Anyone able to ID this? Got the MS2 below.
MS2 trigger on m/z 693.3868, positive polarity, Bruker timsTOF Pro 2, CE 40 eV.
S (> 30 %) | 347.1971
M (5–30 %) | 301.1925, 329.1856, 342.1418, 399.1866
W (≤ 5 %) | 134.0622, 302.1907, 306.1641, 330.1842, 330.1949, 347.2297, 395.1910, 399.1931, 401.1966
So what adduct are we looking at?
[2M+H]+
Predicted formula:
C19H26N2O4
Give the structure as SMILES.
CCNC(=O)c1ccc(NC(=O)CC2(C(=O)O)CCCCC2)c(C)c1
